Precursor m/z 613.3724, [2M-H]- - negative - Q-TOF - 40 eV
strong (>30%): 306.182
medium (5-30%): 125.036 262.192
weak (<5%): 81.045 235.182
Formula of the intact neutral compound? C16H25N3O3
Annotated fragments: 306.182 C16H24N3O3-; 262.192 C15H24N3O-; 125.036 C5H5N2O2-
Identify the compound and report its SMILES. CC(C)CCC1CCCC1NC(=O)c1cc(C(=O)O)nn1C
